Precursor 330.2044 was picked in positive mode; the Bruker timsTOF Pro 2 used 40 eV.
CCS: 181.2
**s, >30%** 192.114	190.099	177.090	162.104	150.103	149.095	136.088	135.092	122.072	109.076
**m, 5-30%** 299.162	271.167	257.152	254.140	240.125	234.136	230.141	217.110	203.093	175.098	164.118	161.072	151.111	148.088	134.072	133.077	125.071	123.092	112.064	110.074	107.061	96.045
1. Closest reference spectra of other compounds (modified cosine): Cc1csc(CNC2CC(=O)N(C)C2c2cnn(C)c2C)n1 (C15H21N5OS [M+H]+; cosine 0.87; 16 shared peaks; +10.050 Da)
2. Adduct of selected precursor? [M+H]+
3. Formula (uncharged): C16H23N7O
4. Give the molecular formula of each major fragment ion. 192.114 C10H14N3O+; 190.099 C10H12N3O+; 162.104 C9H12N3+; 150.103 C8H12N3+; 136.088 C7H10N3+; 135.092 C8H11N2+; 122.072 C6H8N3+; 109.076 C6H9N2+
5. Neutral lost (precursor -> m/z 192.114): C6H10N4
6. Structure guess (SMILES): Cc1c(C2C(NCc3nc(C4CC4)n[nH]3)CC(=O)N2C)cnn1C
